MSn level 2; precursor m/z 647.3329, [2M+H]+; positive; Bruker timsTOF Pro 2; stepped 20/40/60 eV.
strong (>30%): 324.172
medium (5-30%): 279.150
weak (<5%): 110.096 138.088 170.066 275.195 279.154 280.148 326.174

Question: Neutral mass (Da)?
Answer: 323.1634
Question: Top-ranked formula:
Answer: C19H21N3O2
Question: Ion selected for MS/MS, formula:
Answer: C38H43N6O4+
Question: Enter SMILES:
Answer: NC(=O)C12CCCC1CN(C(=O)Cc1cccc3ncccc13)C2
